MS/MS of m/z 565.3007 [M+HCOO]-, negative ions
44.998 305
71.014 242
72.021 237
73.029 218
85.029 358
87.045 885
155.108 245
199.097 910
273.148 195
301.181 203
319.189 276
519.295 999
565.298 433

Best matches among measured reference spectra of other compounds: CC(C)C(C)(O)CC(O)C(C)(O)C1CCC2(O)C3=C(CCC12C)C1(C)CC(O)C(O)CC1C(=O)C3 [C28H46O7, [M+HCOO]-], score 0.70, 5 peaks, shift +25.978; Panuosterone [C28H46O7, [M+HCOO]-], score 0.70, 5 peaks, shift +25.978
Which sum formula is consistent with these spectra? C29H44O8
For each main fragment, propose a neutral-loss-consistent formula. 519.295 C29H43O8-, 199.097 C10H15O4-, 87.045 C4H7O2-
Which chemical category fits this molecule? Lipids and lipid-like molecules > Prenol lipids > Triterpenoids
NP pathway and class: Terpenoids; Steroids; Ecdysteroids
Structure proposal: O1C(=O)C(C)C(CC(O)C(C)(O)C2CCC3(O)C4=CC(=O)C5CC(O)C(O)CC5(C)C4CCC23C)C1C
Name: Cyasterone
Exam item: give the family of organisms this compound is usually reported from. Lamiaceae
Which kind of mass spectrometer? Orbitrap ID-X
Energy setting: NCE 20/30/60 merged
